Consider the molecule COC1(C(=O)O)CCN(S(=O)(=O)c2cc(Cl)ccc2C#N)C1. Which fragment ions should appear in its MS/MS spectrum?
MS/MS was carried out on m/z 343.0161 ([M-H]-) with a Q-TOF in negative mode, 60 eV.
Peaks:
<135.995, 100>(C7H3ClN-) <151.007, 33> <115.029, 14> <214.969, 8>(C7H4ClN2O2S-)
<151.990, 6> <77.966, 4>(NO2S-) <64.971, 4>(HO2S-) <141.046, 3>
Collision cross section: 167.6
